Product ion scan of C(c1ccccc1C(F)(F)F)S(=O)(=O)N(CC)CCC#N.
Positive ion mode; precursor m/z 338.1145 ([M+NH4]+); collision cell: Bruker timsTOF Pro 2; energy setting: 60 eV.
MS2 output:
|Ion m/z|RelativeIntensity|
|-----|-----|
|159.042|1000|
|109.045|514|
|119.030|64|
|139.034|50|
